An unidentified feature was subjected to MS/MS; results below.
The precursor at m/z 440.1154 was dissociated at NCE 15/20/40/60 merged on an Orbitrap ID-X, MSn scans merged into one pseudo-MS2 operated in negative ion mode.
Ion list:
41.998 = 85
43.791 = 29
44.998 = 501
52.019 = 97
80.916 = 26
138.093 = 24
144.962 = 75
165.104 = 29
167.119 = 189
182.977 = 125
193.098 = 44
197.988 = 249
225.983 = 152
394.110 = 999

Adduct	[M+HCOO]-
Formula	C19H23Cl2N3O2
Smiles	O=C1CC(C2CCCCN2C(=O)NC2CCc3c2ccc(Cl)c3Cl)CN1
